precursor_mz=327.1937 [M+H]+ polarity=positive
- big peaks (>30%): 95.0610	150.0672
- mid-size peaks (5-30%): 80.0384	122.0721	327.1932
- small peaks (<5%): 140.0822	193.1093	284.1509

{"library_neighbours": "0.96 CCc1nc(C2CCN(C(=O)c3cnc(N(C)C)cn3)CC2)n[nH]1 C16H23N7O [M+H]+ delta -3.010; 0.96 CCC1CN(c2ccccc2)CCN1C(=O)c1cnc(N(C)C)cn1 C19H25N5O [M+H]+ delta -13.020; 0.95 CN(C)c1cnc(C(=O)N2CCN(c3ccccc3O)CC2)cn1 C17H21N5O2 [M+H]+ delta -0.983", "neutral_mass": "326.1855", "formula": "C17H22N6O", "rdbe": "10", "groups": "amide, tertiary amine, pyridine, piperazine", "smiles": "CN(C)c1cnc(C(=O)N2CCN(Cc3ccncc3)CC2)cn1", "instrument": "Bruker timsTOF Pro 2", "collision_energy": "20/40/60 eV combined", "ccs": "183.8"}
